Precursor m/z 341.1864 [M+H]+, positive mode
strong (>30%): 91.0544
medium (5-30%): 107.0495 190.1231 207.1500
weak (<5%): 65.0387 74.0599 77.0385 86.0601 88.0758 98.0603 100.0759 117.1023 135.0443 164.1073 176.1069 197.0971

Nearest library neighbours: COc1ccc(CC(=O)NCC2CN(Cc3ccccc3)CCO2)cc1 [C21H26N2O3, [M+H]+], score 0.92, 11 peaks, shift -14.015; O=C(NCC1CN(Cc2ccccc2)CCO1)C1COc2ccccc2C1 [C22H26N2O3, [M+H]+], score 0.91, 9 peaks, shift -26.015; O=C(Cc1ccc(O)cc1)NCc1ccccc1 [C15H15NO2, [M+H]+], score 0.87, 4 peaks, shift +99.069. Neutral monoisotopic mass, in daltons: 340.1787. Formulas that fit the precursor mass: C20H24N2O3 (+1.3 ppm), C15H27F3N2OS (-1.5 ppm), C17H28ClF3O (+3.1 ppm), C19H29ClO3 (-4.1 ppm), C15H24F4N2O2 (+5.1 ppm); 42 CHNOPSFCl formulas within 10 ppm. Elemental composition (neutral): C20H24N2O3. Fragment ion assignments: 190.1231 C12H16NO+; 107.0495 C7H7O+; 91.0544 C7H7+. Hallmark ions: 100.0759 = methylene-morpholinium; 91.0544 = benzyl/tropylium. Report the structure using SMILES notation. O=C(Cc1ccccc1O)NCC1CN(Cc2ccccc2)CCO1. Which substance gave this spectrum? N-[(4-benzylmorpholin-2-yl)methyl]-2-(2-hydroxyphenyl)acetamide. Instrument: Bruker timsTOF Pro 2. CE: 40 eV. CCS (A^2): 177.9.
